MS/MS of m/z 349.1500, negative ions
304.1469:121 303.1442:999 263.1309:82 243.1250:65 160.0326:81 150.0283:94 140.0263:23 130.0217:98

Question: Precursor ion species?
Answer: [M+HCOO]-
Question: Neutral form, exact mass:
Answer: 304.1511
Question: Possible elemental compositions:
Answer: C15H23ClF2N2 (0.0 ppm), C14H24O7 (-1.3 ppm), C10H20F4N4O2 (-1.5 ppm), C13H19F3N4O (+2.3 ppm), C11H16N10O (+3.1 ppm); 23 CHNOPSFCl formulas within 10 ppm
Question: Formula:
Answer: C13H19F3N4O
Question: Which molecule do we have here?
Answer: 2,2,3,3-tetramethyl-N-[3,3,3-trifluoro-2-(1H-1,2,4-triazol-1-yl)propyl]cyclopropane-1-carboxamide
Question: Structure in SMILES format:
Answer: CC1(C)C(C(=O)NCC(n2cncn2)C(F)(F)F)C1(C)C
Question: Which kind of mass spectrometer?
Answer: Bruker timsTOF Pro 2
Question: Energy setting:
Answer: 20 eV
Question: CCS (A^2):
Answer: 173.7
